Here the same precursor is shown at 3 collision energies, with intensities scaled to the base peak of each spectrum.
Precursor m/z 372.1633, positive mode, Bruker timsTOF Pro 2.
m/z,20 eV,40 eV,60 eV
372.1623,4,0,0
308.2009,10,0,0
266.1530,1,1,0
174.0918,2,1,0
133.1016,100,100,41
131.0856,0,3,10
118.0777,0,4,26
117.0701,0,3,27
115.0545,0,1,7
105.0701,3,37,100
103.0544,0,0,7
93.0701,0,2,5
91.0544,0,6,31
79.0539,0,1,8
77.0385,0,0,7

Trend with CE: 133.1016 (C10H13+) dominant early, 105.0701 (C8H9+) dominant late.
Question: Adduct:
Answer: [M+H]+
Question: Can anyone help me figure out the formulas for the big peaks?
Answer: 133.1016 C10H13+; 118.0777 C9H10+; 117.0701 C9H9+; 105.0701 C8H9+; 91.0544 C7H7+
Question: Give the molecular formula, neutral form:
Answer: C21H25NO3S
Question: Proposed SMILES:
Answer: CC(C)c1ccc(CS(=O)(=O)CC(=O)N2CCc3ccccc3C2)cc1
Question: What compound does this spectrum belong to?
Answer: 2-{[4-(propan-2-yl)phenyl]methanesulfonyl}-1-(1,2,3,4-tetrahydroisoquinolin-2-yl)ethan-1-one
